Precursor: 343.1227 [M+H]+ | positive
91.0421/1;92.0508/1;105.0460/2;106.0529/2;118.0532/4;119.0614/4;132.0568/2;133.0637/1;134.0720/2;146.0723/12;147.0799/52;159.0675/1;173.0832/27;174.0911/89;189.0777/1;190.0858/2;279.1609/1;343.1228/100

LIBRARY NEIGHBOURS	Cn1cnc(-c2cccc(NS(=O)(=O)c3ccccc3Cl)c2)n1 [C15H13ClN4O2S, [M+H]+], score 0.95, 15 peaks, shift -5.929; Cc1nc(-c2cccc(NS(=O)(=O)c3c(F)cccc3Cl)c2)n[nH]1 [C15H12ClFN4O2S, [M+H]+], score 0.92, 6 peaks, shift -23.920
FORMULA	C17H18N4O2S
PRECURSOR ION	C17H19N4O2S+
FRAGMENTS	173.0832 C9H9N4+, 146.0723 C8H8N3+
RDBE	11
SMILES	Cc1ccc(C)c(S(=O)(=O)Nc2cccc(-c3ncn(C)n3)c2)c1
INSTRUMENT	Bruker timsTOF Pro 2
COLLISION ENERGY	stepped 20/40/60 eV
CCS	186.7
